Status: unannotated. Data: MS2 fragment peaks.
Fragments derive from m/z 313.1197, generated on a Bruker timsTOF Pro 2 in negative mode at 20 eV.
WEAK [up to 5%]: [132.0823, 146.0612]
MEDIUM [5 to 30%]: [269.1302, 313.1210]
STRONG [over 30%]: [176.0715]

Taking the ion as [M-H]-, the neutral mass is 313.1197 + 1.0073 = 314.1270 Da.
Filtering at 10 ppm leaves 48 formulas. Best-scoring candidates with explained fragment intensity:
C17H18N2O4 +1.0 ppm, 100%
C10H18N8O2S -1.2 ppm, 100%
C14H19FN2O5 -2.6 ppm, 100%
Candidate C17H18N2O4 preferred (+1.0 ppm, RDBE 10); candidates such as C10H18N8O2S achieve the same coverage only with more heteroatom kinds.
Fragments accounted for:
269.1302 C16H17N2O2-, loss of carbon dioxide (CO2)
176.0715 C10H10NO2-, loss of C7H7NO2
146.0612 C9H8NO-, loss of C8H9NO3
132.0823 C9H10N-, loss of C8H7NO4
Cleavage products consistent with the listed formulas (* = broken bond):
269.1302 *CC1CN(C(=O)Cc2c(C)noc2C)c2ccccc21
176.0715 *N1CC(CC(=O)O)c2ccccc21
146.0612 *C(=O)N1CC(*)c2ccccc21
132.0823 *CC1CN(*)c2ccccc21
Compound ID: 2-{1-[2-(3,5-dimethyl-1,2-oxazol-4-yl)acetyl]-2,3-dihydro-1H-indol-3-yl}acetic acid; molecular formula C17H18N2O4; SMILES Cc1noc(C)c1CC(=O)N1CC(CC(=O)O)c2ccccc21
